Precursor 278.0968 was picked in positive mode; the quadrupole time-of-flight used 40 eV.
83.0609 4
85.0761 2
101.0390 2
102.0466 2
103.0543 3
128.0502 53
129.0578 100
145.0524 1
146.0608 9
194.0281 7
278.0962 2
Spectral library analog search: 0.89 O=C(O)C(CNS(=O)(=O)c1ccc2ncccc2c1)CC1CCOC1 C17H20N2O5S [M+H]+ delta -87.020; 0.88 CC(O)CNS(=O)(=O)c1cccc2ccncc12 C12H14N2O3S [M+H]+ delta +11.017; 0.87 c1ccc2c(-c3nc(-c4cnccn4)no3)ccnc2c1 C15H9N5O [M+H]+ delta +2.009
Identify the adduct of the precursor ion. [M+H]+
Elemental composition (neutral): C13H15N3O2S
Assign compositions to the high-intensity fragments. 194.0281 C9H8NO2S+; 129.0578 C9H7N+; 128.0502 C9H6N+
Annotated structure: NC1CCN(S(=O)(=O)c2cccc3ncccc23)C1
Molecule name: (3S)-1-(quinoline-5-sulfonyl)pyrrolidin-3-amine
